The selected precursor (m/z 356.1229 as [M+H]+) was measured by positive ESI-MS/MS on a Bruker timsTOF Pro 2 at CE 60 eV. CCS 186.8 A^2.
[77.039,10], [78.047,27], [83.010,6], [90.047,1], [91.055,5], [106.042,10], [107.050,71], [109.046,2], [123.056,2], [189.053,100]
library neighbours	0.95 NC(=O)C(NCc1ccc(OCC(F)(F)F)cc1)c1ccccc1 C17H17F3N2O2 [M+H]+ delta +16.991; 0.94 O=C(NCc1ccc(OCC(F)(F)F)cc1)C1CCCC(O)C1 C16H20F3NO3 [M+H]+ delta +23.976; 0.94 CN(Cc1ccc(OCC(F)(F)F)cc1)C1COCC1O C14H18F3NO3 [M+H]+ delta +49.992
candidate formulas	C14H21F3NO4P (-1.1 ppm), C10H21N5O7S (-1.5 ppm), C16H16F3N3O3 (+3.5 ppm), C8H21ClF3N7OS (-3.6 ppm), C12H19F2N3O7 (-9.8 ppm); 85 CHNOPSFCl formulas within 10 ppm
formula	C16H16F3N3O3
precursor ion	C16H17F3N3O3+
fragments	189.053 C9H8F3O+, 83.010 C2H2F3+, 77.039 C6H5+
smiles	O=C(NCc1ccc(OCC(F)(F)F)cc1)c1nc(C)c(C)[nH]c1=O
